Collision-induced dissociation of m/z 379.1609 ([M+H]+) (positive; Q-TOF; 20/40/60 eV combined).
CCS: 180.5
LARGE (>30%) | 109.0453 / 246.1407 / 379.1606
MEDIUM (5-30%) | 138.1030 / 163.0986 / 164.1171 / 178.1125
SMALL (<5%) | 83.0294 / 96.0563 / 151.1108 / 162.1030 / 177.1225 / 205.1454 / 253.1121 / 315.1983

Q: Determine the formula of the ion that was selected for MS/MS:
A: C18H24FN4O2S+
Q: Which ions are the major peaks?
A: 164.1171 C9H14N3+; 138.1030 C7H12N3+; 109.0453 C7H6F+
Q: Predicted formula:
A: C18H23FN4O2S
Q: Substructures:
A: sulfonamide; benzene ring; pyrrolidine; aryl fluoride
Q: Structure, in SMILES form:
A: O=S(=O)(Cc1ccc(F)cc1)N1CCCC1c1nnc2n1CCCCC2
